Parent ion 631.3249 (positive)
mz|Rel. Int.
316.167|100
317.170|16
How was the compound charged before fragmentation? [2M+H]+. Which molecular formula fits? C17H21N3O3. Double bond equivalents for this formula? 9. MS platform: Bruker timsTOF Pro 2. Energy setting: 20 eV. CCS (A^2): 243.0.
